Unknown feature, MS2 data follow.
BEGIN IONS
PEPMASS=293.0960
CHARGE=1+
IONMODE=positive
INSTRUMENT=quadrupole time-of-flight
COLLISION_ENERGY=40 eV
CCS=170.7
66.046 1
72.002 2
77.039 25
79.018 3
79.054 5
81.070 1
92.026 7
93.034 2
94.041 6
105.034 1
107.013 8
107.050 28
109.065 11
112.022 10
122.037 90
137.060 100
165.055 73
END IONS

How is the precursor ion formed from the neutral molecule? [M+H]+
Give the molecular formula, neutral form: C14H16N2O3S
Compound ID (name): 3,5-dimethoxy-N-[(4-methyl-1,3-thiazol-2-yl)methyl]benzamide
SMILES: COc1cc(OC)cc(C(=O)NCc2nc(C)cs2)c1
